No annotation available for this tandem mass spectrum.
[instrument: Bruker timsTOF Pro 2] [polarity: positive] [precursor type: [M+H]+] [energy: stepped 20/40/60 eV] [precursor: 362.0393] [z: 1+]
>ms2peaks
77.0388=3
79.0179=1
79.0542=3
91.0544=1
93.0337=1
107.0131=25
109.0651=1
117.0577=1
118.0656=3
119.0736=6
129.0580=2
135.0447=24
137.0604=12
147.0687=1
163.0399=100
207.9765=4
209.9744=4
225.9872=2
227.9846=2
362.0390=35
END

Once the [M+H]+ adduct is accounted for, M = 362.0393 - 1.0073 = 361.0320 Da.
The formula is C17H16BrNO3 (+1.9 ppm, RDBE 10).
My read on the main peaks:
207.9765 C9H7BrN+, loss of C8H10O3
163.0399 C9H7O3+, loss of C8H10BrN
137.0604 C8H9O2+, loss of C9H8BrNO
135.0447 C8H7O2+, loss of C9H10BrNO
119.0736 C8H9N+, loss of C9H8BrO3
107.0131 C6H3O2+, loss of C11H14BrNO
79.0542 C6H7+, loss of C11H10BrNO3
Formula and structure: C17H16BrNO3; CCc1cc(Br)ccc1NC(=O)c1ccc2c(c1)OCCO2
